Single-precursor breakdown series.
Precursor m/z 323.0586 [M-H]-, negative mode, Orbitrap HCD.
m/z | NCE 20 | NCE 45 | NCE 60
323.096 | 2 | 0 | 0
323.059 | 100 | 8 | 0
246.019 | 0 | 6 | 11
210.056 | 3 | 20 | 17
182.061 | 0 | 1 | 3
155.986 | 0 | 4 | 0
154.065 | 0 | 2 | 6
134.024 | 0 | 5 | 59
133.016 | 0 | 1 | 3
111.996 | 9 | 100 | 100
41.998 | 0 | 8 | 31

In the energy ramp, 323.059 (C18H12ClN2O2-) starts as the base peak and 111.996 (C5H3ClN-) ends as it.
FRAGMENTS: 246.019 C12H7ClN2O2-, 210.056 C13H8NO2-, 134.024 C7H4NO2-, 111.996 C5H3ClN-, 41.998 CNO-
FORMULA: C18H13ClN2O2
SMILES: O=C(Nc1ccc(Oc2ccccc2)cc1)c1ccnc(Cl)c1
